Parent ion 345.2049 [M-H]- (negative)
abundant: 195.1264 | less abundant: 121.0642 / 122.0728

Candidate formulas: C17H26N6O2 (+1.3 ppm), C14H30ClF3N4 (+3.1 ppm), C12H26F4N6O (+5.1 ppm), C25H27F (+7.2 ppm); 28 CHNOPSFCl formulas within 10 ppm. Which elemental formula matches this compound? C17H26N6O2. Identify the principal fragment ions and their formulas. 195.1264 C9H15N4O-; 122.0728 C6H8N3-. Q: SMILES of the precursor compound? Cc1n[nH]c(C2CCOC2CN(C)C(=O)Cc2c(C)nn(C)c2C)n1. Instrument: Bruker timsTOF Pro 2. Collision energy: 40 eV. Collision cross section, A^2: 191.8.
